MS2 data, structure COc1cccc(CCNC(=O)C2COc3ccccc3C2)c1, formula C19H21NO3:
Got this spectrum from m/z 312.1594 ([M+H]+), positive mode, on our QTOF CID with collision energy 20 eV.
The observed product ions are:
105.070	45	C8H9+
133.065	446	C9H9O+
135.081	630	C9H11O+
152.108	999	C9H14NO+
161.060	93	C10H9O2+
178.087	31	C10H12NO2+
295.133	37	C19H19O3+
312.160	772	C19H22NO3+
Ion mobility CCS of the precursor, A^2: 171.2
